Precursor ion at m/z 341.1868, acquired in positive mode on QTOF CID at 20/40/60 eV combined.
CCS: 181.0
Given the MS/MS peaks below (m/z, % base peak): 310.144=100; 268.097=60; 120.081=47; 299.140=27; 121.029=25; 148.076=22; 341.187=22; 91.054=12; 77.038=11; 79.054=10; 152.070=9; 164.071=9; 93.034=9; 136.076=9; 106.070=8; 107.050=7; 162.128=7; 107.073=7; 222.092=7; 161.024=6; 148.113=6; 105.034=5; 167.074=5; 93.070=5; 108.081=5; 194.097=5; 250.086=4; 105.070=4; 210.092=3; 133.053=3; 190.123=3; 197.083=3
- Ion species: [M+H]+
- Best-fit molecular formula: C20H24N2O3
- Substructures: amide, benzene ring
- What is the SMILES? O=C(COc1cccc(C(=O)NC)c1)N(c1ccccc1C)C(C)C
